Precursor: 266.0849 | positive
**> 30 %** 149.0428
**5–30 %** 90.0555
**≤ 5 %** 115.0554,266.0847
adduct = [M+H]+
neutral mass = 265.0773
candidate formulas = C11H9F2N5O (+0.4 ppm), C13H15NO3S (+1.4 ppm), C9H15NO8 (-8.1 ppm), C13H12FNO4 (+9.8 ppm); 20 CHNOPSFCl formulas within 10 ppm
formula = C13H15NO3S
rdbe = 7
smiles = CC(NC(=O)C1SCCc2ccccc21)C(=O)O
instrument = Bruker timsTOF Pro 2
collision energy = 20 eV
ccs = 154.6
